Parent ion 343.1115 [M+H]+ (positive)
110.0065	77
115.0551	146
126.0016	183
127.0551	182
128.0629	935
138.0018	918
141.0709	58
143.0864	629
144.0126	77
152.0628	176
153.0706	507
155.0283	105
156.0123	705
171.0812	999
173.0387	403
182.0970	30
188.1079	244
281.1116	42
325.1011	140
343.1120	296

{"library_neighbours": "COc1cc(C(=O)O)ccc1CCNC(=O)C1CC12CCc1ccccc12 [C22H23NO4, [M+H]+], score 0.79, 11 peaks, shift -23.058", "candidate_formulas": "C18H18N2O3S (+1.2 ppm), C13H25Cl2N2O2P (+3.4 ppm), C15H25ClF2S2 (-3.5 ppm), C14H18N2O8 (-6.1 ppm), C16H17F3N2OS (+8.3 ppm); 86 CHNOPSFCl formulas within 10 ppm", "formula": "C18H18N2O3S", "fragments": "188.1079 C12H14NO+, 171.0812 C12H11O+, 156.0123 C6H6NO2S+, 153.0706 C12H9+, 143.0864 C11H11+, 138.0018 C6H4NOS+, 128.0629 C10H8+, 126.0016 C5H4NOS+", "rdbe": "11", "smiles": "O=C(O)c1csc(CCNC(=O)C2CC23CCc2ccccc23)n1", "instrument": "Bruker timsTOF Pro 2", "collision_energy": "20/40/60 eV combined", "ccs": "182.9"}
